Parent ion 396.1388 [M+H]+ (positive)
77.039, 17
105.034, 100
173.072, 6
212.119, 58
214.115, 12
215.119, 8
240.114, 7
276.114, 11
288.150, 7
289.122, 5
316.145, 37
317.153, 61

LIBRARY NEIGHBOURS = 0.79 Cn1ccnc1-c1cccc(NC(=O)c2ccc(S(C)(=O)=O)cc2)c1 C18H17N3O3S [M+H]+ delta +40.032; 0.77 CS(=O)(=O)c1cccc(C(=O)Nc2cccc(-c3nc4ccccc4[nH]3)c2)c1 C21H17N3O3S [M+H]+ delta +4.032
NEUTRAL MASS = 395.1304
FORMULA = C21H21N3O3S
PRECURSOR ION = C21H22N3O3S+
SMILES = CS(=O)(=O)c1ccc(C(=O)Nc2ccc(-c3cn4c(n3)CCCC4)cc2)cc1
INSTRUMENT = Bruker timsTOF Pro 2
COLLISION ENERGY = 60 eV
CCS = 197.9
